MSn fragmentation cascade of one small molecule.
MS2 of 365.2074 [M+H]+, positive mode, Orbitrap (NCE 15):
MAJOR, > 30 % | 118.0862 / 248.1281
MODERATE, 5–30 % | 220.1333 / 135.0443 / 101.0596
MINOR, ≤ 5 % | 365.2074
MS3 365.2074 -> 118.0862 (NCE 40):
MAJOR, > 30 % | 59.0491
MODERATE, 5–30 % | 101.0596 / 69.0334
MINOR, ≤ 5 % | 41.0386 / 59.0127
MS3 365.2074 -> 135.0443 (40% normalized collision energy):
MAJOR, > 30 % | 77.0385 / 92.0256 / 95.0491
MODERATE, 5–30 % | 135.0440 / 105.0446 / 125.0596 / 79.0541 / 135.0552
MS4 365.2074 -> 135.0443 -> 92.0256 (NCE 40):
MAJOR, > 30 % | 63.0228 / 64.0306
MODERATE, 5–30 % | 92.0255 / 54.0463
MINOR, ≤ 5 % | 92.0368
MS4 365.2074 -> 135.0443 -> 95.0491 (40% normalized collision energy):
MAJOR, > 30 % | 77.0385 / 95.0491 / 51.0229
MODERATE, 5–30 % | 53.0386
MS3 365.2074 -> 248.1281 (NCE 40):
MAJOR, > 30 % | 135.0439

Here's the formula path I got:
C19H29N2O5+ -(C14H17NO3)-> C5H12NO2+
C19H29N2O5+ -(C11H22N2O3)-> C8H7O2+ -(C2H3O)-> C6H4O+
C19H29N2O5+ -(C11H22N2O3)-> C8H7O2+ -(C2O)-> C6H7O+
C19H29N2O5+ -(C5H11NO2)-> C14H18NO3+
formula	C19H28N2O5
smiles	c1cc(C(=O)NC(CC(C)C)C(=O)NCCCC(=O)OC)ccc1OC
